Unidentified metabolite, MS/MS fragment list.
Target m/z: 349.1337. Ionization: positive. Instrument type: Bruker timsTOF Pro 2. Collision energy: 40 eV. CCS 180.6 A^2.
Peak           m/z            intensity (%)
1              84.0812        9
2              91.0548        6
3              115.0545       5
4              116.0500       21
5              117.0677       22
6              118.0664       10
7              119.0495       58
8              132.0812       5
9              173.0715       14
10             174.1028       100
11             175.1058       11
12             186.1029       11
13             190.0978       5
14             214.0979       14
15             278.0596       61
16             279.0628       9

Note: [M+H]+ assumed; M = 349.1337 - 1.0073 = 348.1264 Da.
Considering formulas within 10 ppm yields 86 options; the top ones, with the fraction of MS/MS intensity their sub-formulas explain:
C16H18ClFN6 -0.4 ppm, 94%
C14H14F2N8O +1.6 ppm, 98%
C16H20N4O3S +2.3 ppm, 98%
C14H25N2O4PS -2.4 ppm, 94%
Equally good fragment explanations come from C16H20N4O3S and C14H14F2N8O. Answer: C16H20N4O3S, with +2.3 ppm error and RDBE 9.
Explaining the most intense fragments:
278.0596 C12H12N3O3S+, loss of C4H9N
174.1028 C10H12N3+, loss of C6H9NO3S
91.0548 C7H7+, loss of C9H14N4O3S
84.0812 C5H10N+, loss of C11H11N3O3S
Verdict: Cc1ccccc1-c1nnc(S(=O)(=O)CC(=O)N(C)C2CC2)n1C (formula C16H20N4O3S).
